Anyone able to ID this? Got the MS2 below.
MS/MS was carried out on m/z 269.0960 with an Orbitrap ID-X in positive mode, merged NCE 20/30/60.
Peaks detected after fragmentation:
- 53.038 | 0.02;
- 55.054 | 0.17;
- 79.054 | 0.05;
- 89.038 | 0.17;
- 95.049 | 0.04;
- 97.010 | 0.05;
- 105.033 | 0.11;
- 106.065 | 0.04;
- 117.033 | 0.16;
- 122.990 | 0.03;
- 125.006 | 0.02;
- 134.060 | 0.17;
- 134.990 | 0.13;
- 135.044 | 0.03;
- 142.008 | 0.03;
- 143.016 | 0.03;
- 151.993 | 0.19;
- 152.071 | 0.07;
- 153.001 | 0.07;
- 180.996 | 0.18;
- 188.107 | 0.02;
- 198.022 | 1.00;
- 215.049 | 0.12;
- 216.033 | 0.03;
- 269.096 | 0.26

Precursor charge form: [M+H]+. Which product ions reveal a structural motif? 105.033 = benzoyl. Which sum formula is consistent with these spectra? C12H16N2O3S. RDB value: 6. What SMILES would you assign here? Cc1ccc(S(N)(=O)=O)c(C(=O)NCC2CC2)c1.
